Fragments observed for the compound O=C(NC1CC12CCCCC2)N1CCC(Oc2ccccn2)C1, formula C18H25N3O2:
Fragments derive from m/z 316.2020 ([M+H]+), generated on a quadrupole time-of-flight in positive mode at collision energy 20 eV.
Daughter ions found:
minor, below 5%: 113.071 [C5H9N2O+], 148.076 [C9H10NO+], 70.065 [C4H8N+], 96.045 [C5H6NO+] | moderate, 5-30%: 316.202 [C18H26N3O2+], 221.165 [C13H21N2O+], 208.109 [C10H14N3O2+] | major, above 30% of base peak: 191.082 [C10H11N2O2+]
Collision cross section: 179.8
